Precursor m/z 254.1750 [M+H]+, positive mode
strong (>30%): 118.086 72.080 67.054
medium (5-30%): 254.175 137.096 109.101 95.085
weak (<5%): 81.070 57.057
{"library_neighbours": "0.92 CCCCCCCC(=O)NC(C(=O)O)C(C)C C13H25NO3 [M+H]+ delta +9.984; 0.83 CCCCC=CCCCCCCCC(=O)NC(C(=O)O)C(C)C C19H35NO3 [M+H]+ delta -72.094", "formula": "C14H23NO3", "fragments": "118.086 C5H12NO2+; 72.080 C4H10N+; 67.054 C5H7+", "smiles": "CCC(C(=O)O)N(C)C(=O)CC1CC2CCC1C2", "instrument": "Orbitrap ID-X", "collision_energy": "stepped or merged NCE 15/20/60"}
